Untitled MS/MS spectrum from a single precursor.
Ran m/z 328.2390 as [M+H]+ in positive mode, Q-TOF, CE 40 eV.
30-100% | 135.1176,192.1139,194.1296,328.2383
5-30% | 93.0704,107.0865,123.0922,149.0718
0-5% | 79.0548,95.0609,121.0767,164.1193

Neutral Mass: 327.2311
Precursor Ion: C20H30N3O+
Fragments: 194.1296 C10H16N3O+, 192.1139 C10H14N3O+, 135.1176 C10H15+
Formula: C20H29N3O
Rdbe: 8
Groups: amide, pyrazole
Smiles: CCN(C(=O)c1c2c(nn1C)CCC2)C12CC3CC(CC(C3)C1)C2
